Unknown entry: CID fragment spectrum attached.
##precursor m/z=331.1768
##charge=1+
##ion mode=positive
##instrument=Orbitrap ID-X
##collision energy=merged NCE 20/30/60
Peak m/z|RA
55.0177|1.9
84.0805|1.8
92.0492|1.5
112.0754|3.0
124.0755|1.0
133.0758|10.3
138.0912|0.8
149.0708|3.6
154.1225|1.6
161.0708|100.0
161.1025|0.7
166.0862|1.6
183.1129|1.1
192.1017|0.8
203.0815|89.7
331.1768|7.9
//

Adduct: [M+H]+
Neutral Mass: 330.1692
Fragments: 203.0815 C11H11N2O2+; 161.0708 C9H9N2O+; 149.0708 C8H9N2O+; 133.0758 C8H9N2+; 112.0754 C6H10NO+
Formula: C17H22N4O3
Groups: amide, benzene ring, piperidine, imidazole
Smiles: Cn1c(=O)n(CCC(=O)N2CCCC(C(N)=O)C2)c2ccccc21
